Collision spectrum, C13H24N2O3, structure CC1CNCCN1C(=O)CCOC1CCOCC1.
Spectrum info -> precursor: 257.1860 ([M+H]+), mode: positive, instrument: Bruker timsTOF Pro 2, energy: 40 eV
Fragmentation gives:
m/e, norm. int.
155.119, 100
101.107, 93
127.087, 42
99.093, 19
84.081, 11
113.108, 9
125.109, 6
116.072, 6
98.060, 5
111.057, 4
